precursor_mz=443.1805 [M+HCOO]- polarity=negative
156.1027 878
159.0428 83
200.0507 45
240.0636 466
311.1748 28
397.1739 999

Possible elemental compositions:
C15H31N2O8P (+1.2 ppm), C20H25F3N2O3 (+1.4 ppm), C12H27ClN8O5 (+7.5 ppm), C12H26F4N4O6 (+8.7 ppm), C15H32Cl2N6S (+9.2 ppm); 97 CHNOPSFCl formulas within 10 ppm
Formula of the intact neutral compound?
C20H25F3N2O3
Proposed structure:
C1(CC)(C(=O)NC2CC(=O)N(Cc3ccccc3C(F)(F)F)C2)CCOCC1
Assigned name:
4-ethyl-N-(5-oxo-1-{[2-(trifluoromethyl)phenyl]methyl}pyrrolidin-3-yl)oxane-4-carboxamide
Instrument:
Bruker timsTOF Pro 2
CE:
40 eV
CCS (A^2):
210.8
